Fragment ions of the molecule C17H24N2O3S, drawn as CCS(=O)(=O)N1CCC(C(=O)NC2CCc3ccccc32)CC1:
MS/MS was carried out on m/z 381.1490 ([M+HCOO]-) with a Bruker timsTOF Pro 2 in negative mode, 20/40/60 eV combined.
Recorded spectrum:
LOW (0-5%) | 316.1544
MID (5-30%) | 79.9811 [H2NO2S-] 98.0604 [C5H8NO-] 108.0128 [C2H6NO2S-] 243.1449 243.1513 [C15H19N2O-]
HIGH (30-100%) | 335.1446 [C17H23N2O3S-]
CCS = 192.8
